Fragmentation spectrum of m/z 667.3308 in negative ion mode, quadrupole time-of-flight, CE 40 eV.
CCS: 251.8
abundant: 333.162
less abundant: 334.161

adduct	[2M-H]-
formula	C18H23FN2O3
